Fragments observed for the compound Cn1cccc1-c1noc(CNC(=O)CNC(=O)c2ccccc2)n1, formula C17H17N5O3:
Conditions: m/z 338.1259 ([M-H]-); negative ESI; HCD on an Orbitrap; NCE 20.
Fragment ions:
41.9980,13 (CNO-)
71.0245,91 (C2H3N2O-)
111.0194,35 (C4H3N2O2-)
160.0396,100 (C9H6NO2-)
177.0661,30 (C9H9N2O2-)
189.0660,29 (C10H9N2O2-)
232.0717,32
338.1250,36 (C17H16N5O3-)
